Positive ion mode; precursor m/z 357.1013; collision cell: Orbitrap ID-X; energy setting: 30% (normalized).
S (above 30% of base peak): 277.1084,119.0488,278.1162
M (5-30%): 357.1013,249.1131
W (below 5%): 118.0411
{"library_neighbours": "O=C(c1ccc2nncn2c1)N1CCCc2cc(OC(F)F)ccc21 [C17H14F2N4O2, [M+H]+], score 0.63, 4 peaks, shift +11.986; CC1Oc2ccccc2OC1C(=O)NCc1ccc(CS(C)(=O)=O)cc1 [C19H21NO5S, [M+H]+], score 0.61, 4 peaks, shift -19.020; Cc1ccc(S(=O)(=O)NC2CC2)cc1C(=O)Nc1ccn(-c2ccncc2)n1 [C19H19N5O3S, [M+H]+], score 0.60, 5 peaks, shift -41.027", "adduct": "[M+H]+", "formula": "C17H16N4O3S", "smiles": "CS(=O)(=O)Cc1ccc(C(=O)Nc2cccc(-c3ncn[nH]3)c2)cc1"}
